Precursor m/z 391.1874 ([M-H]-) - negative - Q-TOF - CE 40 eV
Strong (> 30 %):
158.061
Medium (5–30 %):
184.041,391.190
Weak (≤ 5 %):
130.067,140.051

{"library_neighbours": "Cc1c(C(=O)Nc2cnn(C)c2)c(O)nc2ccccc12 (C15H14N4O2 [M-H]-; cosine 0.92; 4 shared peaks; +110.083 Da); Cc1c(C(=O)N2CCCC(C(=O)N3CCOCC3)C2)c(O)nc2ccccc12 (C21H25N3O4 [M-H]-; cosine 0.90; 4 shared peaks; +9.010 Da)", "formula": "C21H24N6O2", "smiles": "Cc1c(C(=O)NCCN2CCN(c3ncccn3)CC2)c(O)nc2ccccc12", "name": "2-hydroxy-4-methyl-N-{2-[4-(pyrimidin-2-yl)piperazin-1-yl]ethyl}quinoline-3-carboxamide"}
